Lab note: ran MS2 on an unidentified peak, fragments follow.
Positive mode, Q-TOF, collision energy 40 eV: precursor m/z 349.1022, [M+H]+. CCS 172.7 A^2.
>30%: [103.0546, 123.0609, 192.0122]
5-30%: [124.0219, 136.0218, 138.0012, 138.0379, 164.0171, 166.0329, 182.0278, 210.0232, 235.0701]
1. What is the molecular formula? C17H17FN2O3S
2. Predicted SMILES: O=C(O)C1CCC(=O)N(CCc2ccccc2F)C1c1cscn1
3. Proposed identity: 1-[2-(2-fluorophenyl)ethyl]-6-oxo-2-(1,3-thiazol-4-yl)piperidine-3-carboxylic acid
